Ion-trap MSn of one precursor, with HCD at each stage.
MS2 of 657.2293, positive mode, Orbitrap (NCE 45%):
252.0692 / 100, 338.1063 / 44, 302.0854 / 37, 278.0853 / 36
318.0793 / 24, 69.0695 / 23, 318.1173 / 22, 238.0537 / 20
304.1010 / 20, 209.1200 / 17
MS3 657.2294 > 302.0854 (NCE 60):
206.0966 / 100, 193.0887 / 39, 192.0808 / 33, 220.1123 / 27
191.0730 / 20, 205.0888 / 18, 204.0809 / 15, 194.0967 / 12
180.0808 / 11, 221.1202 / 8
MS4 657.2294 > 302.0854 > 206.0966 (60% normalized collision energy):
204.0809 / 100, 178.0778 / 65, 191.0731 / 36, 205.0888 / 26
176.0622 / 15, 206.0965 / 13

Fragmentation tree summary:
C33H41N2O8S2+ -(C17H25NO5S)-> C16H16NO3S+
Q: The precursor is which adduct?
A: [M]+
Q: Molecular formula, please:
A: C33H41N2O8S2+
Q: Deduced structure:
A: C1(=CC=CC=CC2=[N+](CCCCCC(=O)O)c3ccc(S(=O)(=O)O)cc3C2(C)C)N(CC)c2ccc(S(=O)(=O)O)cc2C1(C)C
